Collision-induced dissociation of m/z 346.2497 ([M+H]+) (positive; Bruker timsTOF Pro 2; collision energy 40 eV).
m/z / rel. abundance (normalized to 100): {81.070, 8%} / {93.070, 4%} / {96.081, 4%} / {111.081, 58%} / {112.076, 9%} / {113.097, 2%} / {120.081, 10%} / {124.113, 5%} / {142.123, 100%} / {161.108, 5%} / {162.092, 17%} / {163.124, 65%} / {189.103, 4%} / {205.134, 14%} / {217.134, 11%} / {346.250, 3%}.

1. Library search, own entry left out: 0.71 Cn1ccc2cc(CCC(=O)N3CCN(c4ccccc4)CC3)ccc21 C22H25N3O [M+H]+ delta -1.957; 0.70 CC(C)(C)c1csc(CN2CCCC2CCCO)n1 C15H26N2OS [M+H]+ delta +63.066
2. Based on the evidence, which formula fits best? C20H31N3O2
3. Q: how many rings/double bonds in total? 7
4. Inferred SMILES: CC1(CNCCC(=O)N2CCN(c3ccccc3)CC2)CCOCC1
